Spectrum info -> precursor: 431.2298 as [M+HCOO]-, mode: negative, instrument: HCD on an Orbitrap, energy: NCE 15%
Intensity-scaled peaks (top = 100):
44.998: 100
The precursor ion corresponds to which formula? C22H31N4O5-
Give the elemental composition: C21H30N4O3
What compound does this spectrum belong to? 3-({1-[(4,5-dimethyl-1,3-oxazol-2-yl)methyl]piperidin-4-yl}methyl)-1-{[3-(hydroxymethyl)phenyl]methyl}urea
SMILES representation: Cc1nc(CN2CCC(CNC(=O)NCc3cccc(CO)c3)CC2)oc1C
